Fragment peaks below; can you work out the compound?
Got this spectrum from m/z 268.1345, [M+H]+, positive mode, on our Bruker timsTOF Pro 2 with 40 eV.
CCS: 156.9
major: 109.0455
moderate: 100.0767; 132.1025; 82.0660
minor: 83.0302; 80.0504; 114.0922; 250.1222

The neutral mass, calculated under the [M+H]+ assumption, is 268.1345 - 1.0073 = 267.1272 Da.
The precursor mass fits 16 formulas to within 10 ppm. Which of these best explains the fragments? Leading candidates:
C14H18FNO3 +0.6 ppm, 99%
C8H19FN5O2P +4.4 ppm, 38%
C7H15F2N7O2 +6.3 ppm, 38%
C12H15F2N5 -8.7 ppm, 78%
In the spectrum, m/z 100.0767 is attributed to C5H10NO+ from C14H18FNO3, which C12H15F2N5 cannot reproduce.
Given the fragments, C14H18FNO3 is the most plausible formula (+0.6 ppm; RDBE 6).
Taking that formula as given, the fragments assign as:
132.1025 C6H14NO2+, loss of C8H5FO
109.0455 C7H6F+, loss of C7H13NO3; fluorobenzyl
100.0767 C5H10NO+, loss of C9H9FO2
82.0660 C5H8N+, loss of C9H11FO3
Cleaved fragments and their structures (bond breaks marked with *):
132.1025 *N1CC(OC)CC1CO
109.0455 *Cc1ccccc1F
Compound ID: 2-(2-fluorophenyl)-1-[(2S,4R)-2-(hydroxymethyl)-4-methoxypyrrolidin-1-yl]ethan-1-one; molecular formula C14H18FNO3; SMILES COC1CC(CO)N(C(=O)Cc2ccccc2F)C1
